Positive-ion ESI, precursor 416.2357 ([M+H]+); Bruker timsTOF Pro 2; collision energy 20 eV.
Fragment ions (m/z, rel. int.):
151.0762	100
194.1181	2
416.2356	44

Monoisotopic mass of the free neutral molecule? 415.2271. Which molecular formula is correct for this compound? C23H30FN3O3. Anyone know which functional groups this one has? amide, methoxy, tertiary amine, aniline nitrogen, benzene ring, piperazine, aryl fluoride. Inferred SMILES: COc1ccc(CN(C)CCC(=O)N2CCN(c3ccc(F)cc3)CC2)cc1OC.
